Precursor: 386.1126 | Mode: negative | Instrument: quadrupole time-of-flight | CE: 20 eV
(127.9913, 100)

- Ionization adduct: [M+HCOO]-
- Mass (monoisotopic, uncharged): 341.1142
- Formula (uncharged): C15H20ClN3O4
- Peak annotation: 127.9913 C5H3ClNO-
- Detected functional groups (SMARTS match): amide, lactam, alcohol, pyridine, aryl chloride
- Putative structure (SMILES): O=C(CN1CCCCC(O)C1=O)NCCOc1ccc(Cl)cn1
